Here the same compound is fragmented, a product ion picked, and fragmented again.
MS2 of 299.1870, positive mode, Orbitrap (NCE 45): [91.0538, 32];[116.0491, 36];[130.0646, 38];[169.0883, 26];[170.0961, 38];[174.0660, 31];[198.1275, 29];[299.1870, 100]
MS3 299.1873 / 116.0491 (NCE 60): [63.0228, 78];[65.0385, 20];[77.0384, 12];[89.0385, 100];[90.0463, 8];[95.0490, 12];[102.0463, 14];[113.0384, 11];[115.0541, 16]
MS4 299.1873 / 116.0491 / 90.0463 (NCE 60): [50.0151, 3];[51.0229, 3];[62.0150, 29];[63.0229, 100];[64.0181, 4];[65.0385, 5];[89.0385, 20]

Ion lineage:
C17H23N4O+, minus C9H17N3O gives C8H6N+, minus CN gives C7H6+
Question: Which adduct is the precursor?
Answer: [M+H]+
Question: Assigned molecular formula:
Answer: C17H22N4O
Question: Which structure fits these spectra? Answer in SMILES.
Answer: CCC(=O)NCc1cccc(-n2cc(C3CCCC3)nn2)c1
